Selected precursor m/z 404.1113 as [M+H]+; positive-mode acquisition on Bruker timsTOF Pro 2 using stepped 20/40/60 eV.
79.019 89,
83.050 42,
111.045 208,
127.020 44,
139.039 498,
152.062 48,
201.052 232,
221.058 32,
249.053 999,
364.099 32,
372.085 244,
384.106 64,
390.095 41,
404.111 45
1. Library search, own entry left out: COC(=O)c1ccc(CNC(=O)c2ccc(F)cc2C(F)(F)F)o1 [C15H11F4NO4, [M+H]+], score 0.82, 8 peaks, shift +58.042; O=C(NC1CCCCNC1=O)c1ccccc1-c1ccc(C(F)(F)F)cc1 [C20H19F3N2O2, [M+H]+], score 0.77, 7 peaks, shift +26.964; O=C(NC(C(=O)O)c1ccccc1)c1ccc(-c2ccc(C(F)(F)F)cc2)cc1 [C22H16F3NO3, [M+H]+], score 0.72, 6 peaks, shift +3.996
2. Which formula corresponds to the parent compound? C21H16F3NO4
3. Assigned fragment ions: 384.106 C21H16F2NO4+; 372.085 C20H13F3NO3+; 249.053 C14H8F3O+; 152.062 C12H8+; 139.039 C7H7O3+
4. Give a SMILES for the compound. COC(=O)c1ccc(CNC(=O)c2ccccc2-c2ccc(C(F)(F)F)cc2)o1
